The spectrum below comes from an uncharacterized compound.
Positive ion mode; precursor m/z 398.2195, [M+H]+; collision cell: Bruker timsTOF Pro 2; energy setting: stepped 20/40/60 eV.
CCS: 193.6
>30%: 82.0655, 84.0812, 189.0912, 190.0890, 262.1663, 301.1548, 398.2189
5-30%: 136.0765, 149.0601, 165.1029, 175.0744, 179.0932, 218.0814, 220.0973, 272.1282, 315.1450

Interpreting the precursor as [M+H]+ gives M = 398.2195 - 1.0073, i.e. 397.2122 Da.
55 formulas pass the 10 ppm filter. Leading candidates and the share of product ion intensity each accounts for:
C21H27N5O3 +2.1 ppm, 100%
C21H35NO2S2 +3.3 ppm, 95%
C16H28ClN9O +4.3 ppm, 100%
C15H28N9O2P +4.7 ppm, 100%
C20H31NO7 +5.5 ppm, 88%
Rather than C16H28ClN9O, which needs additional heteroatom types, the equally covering C21H27N5O3 is selected (+2.1 ppm, RDBE 11).
Top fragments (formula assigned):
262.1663 C13H20N5O+, loss of C8H8O2
190.0890 C11H12NO2+, loss of C10H16N4O
189.0912 C12H13O2+, loss of C9H15N5O
84.0812 C5H10N+, loss of C16H18N4O3; tetrahydropyridinium (piperidine type)
82.0655 C5H8N+, loss of C16H20N4O3
Bond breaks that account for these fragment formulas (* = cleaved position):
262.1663 *C1CCCN1C(=O)c1nnn(C2CCNCC2)c1C
189.0912 *CCCC(*)c1ccc2c(c1)OCCO2
84.0812 *C1CCNCC1
82.0655 *C1CCNCC1
Record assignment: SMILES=C1CC(n2nnc(C(=O)N3CCCC3c3ccc4c(c3)OCCO4)c2C)CCN1; formula=C21H27N5O3
